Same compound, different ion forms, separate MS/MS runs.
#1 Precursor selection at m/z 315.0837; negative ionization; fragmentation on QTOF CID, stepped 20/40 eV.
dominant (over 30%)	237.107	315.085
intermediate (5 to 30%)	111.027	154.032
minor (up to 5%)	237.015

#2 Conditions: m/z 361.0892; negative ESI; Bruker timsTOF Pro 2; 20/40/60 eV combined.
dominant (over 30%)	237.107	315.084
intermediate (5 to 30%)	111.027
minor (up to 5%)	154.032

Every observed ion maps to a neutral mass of 316.0910 from 315.0837 as [M-H]-, 316.0910 from 361.0892 as [M+HCOO]-.
Q: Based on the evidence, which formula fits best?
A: C13H20N2O3S2
Q: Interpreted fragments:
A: from the [M+HCOO]- precursor, 315.084 C13H19N2O3S2-; 237.107 C12H17N2OS-; 154.032 C7H8NOS-; 111.027 C6H7S-
Q: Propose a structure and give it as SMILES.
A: CS(=O)(=O)N1CCCC1CNC(=O)CCc1ccsc1
